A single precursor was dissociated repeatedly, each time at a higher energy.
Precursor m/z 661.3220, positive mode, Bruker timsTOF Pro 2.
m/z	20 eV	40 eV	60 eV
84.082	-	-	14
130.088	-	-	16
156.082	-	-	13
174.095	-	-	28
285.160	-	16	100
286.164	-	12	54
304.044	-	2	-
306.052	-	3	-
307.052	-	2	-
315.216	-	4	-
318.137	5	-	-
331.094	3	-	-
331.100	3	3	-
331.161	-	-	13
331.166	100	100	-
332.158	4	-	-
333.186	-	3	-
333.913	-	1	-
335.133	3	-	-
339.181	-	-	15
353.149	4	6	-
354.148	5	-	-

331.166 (C18H23N2O4+) rules the low-energy spectrum, and 285.160 (C17H21N2O2+) rules the high-energy one.
{"adduct": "[2M+H]+", "fragments": "331.166 C18H23N2O4+, 285.160 C17H21N2O2+, 156.082 C11H10N+, 130.088 C6H12NO2+, 84.082 C5H10N+", "formula": "C18H22N2O4", "smiles": "Cc1ccc(N2CCC(C(=O)N3CCC(C)(C(=O)O)C3)C2=O)cc1", "name": "3-methyl-1-[1-(4-methylphenyl)-2-oxopyrrolidine-3-carbonyl]pyrrolidine-3-carboxylic acid"}
